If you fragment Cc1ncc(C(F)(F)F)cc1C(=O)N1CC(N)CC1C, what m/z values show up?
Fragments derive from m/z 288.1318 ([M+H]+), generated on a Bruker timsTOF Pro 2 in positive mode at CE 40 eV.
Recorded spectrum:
m/z | Relative intensity | Ion
:--- | :--- | :---
160.0374 | 100 | C7H5F3N+
188.0324 | 78 | C8H5F3NO+
190.0486 | 39 | C8H7F3NO+
140.0315 | 13 | 
82.0657 | 7 | C5H8N+
162.0534 | 6 | C7H7F3N+
84.0811 | 4 | C5H10N+
133.0262 | 2 | 
91.0420 | 2 | C6H5N+
Ion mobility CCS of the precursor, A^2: 163.0
